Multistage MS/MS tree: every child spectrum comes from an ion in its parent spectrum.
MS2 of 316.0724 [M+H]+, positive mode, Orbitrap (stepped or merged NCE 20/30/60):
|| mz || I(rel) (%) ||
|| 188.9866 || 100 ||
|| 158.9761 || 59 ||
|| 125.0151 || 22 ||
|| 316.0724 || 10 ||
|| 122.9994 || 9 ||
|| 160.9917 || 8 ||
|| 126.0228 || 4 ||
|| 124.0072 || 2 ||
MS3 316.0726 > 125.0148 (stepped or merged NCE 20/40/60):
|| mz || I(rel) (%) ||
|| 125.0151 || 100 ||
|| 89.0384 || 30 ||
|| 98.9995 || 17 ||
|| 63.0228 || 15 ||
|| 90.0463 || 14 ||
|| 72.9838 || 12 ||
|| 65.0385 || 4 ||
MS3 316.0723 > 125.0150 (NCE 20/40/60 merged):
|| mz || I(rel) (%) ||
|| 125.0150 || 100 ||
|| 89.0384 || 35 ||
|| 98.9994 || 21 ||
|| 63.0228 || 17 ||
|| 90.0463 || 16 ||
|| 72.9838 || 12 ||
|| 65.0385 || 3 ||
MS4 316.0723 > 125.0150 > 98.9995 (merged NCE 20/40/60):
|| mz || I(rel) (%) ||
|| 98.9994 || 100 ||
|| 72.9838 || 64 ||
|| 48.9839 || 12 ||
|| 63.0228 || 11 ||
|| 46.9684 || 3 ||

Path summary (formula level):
C12H16Cl2N5O+ -(C5H10ClN5O)-> C7H6Cl+ -(C2H2)-> C5H4Cl+
Top-ranked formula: C12H15Cl2N5O. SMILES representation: CCCn1nnc(NCc2cc(Cl)cc(Cl)c2OC)n1.
